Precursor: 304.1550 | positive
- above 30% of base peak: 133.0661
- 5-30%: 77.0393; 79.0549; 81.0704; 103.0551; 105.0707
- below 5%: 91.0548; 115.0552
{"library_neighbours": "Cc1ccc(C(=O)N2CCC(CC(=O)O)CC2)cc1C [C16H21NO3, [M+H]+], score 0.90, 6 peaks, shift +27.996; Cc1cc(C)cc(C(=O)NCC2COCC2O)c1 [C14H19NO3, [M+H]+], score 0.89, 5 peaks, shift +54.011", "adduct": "[M+H]+", "formula": "C17H21NO4", "fragments": "133.0661 C9H9O+, 105.0707 C8H9+, 103.0551 C8H7+, 81.0704 C6H9+, 79.0549 C6H7+, 77.0393 C6H5+", "groups": "carboxylic acid; amide; benzene ring", "smiles": "O=C(Cc1ccc2c(c1)CCO2)NC1CCC(C(=O)O)CC1", "name": "4-[2-(2,3-dihydro-1-benzofuran-5-yl)acetamido]cyclohexane-1-carboxylic acid", "instrument": "Bruker timsTOF Pro 2", "collision_energy": "60 eV", "ccs": "180.2"}
